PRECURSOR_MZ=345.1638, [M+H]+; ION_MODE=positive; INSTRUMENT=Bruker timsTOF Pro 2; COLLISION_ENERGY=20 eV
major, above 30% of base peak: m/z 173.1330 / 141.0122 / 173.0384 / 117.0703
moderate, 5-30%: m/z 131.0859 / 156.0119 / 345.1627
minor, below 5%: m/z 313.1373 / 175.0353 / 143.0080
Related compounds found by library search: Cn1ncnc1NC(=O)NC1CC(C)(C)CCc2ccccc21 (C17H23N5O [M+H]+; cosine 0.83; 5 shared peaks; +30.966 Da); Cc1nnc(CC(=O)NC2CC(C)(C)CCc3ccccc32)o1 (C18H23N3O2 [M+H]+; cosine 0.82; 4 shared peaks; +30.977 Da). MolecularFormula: C19H24N2O2S. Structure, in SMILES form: COCc1ncsc1C(=O)NC1CC(C)(C)CCc2ccccc21.
